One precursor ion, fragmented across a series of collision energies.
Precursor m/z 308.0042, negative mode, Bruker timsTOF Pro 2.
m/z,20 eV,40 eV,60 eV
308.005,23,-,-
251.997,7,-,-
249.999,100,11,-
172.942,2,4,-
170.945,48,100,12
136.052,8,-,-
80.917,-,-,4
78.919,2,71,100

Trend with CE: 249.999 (C10H9BrN3-) dominant early, 78.919 (Br-) dominant late.
Ion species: [M-H]-. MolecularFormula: C12H12BrN3O2. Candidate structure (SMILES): Cc1cc(NC(=O)COc2ccc(Br)cc2)[nH]n1. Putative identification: 2-(4-bromophenoxy)-N-(3-methyl-1H-pyrazol-5-yl)acetamide.
